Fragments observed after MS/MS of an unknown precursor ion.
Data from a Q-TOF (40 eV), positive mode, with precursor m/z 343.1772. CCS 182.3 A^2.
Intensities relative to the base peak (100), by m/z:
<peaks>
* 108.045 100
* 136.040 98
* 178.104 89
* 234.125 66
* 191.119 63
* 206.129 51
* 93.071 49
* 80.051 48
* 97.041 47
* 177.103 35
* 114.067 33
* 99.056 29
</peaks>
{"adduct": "[M+H]+", "neutral_mass": "342.1692", "precursor_ion": "C18H23N4O3+", "fragments": "234.125 C12H16N3O2+; 206.129 C11H16N3O+; 191.119 C11H15N2O+; 136.040 C7H6NO2+; 108.045 C6H6NO+; 97.041 C4H5N2O+; 93.071 C7H9+; 80.051 C5H6N+", "formula": "C18H22N4O3", "rdbe": "10", "groups": "amide, pyrrolidine", "smiles": "CCc1nnc(C23CCCC2CN(C(=O)c2ocnc2C2CC2)C3)o1"}
